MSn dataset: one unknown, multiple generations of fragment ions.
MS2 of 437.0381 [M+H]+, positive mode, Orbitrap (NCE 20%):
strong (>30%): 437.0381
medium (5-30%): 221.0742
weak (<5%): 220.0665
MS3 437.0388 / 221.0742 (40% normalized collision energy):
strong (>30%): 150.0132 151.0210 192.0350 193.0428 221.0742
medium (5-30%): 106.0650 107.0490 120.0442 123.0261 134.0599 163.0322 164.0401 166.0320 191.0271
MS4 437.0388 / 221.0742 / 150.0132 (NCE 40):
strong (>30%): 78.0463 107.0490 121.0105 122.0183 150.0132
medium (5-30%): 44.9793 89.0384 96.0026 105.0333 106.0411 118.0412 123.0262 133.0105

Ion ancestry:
C19H18ClN2O4S2+, minus C8H5ClO3S gives C11H13N2OS+
Formula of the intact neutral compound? C19H17ClN2O4S2. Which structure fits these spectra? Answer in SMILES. CCOc1ccc(-c2csc(NC(=O)CS(=O)(=O)c3ccc(Cl)cc3)n2)cc1.
